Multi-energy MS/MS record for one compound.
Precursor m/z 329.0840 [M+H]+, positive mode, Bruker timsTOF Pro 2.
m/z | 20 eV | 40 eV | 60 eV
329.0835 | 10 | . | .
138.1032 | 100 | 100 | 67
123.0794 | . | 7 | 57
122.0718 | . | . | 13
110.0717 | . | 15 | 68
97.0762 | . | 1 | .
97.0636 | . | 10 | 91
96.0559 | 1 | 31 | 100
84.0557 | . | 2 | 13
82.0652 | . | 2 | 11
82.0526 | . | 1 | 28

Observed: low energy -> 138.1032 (C7H12N3+) base peak; high energy -> 96.0559 (C4H6N3+) base peak.
Fragments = 138.1032 C7H12N3+, 122.0718 C6H8N3+, 96.0559 C4H6N3+, 84.0557 C3H6N3+
Formula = C13H17ClN4O2S
Name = 4-chloro-N-[2-methyl-1-(5-methyl-4H-1,2,4-triazol-3-yl)propyl]benzene-1-sulfonamide
Smiles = Cc1nnc(C(NS(=O)(=O)c2ccc(Cl)cc2)C(C)C)[nH]1
